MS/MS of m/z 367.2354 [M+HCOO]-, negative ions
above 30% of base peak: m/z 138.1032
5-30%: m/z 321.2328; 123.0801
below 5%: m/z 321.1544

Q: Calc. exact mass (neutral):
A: 322.2369
Q: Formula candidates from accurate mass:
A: C17H30N4O2 (+1.0 ppm), C14H31FN4O3 (-2.6 ppm), C16H35ClN2O2 (-4.7 ppm), C17H35FO2S (+9.4 ppm); 12 CHNOPSFCl formulas within 10 ppm
Q: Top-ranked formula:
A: C17H30N4O2
Q: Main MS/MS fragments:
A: 138.1032 C7H12N3-; 123.0801 C8H11O-
Q: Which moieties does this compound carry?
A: urea; pyrazole
Q: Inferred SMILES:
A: CC(C)c1nn(C)cc1NC(=O)NCC(C)(C)C1CCOCC1
Q: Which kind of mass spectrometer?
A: Bruker timsTOF Pro 2
Q: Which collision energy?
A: 40 eV
Q: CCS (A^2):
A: 197.0
